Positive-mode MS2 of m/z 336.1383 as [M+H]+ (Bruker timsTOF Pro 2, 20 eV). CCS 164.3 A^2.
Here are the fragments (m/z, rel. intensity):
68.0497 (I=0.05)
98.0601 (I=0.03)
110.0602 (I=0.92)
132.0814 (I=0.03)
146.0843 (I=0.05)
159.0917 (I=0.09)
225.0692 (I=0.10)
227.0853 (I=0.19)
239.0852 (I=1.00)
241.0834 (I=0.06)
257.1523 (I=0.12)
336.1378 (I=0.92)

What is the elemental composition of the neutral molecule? C16H21N3O3S. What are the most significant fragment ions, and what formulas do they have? 257.1523 C15H19N3O+, 239.0852 C11H15N2O2S+, 227.0853 C10H15N2O2S+, 225.0692 C10H13N2O2S+, 159.0917 C10H11N2+, 146.0843 C9H10N2+, 110.0602 C6H8NO+, 68.0497 C4H6N+. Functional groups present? aniline nitrogen, sulfonamide, benzene ring. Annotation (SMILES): Cc1noc(C)c1CNc1cccc2c1CCN(S(C)(=O)=O)C2.
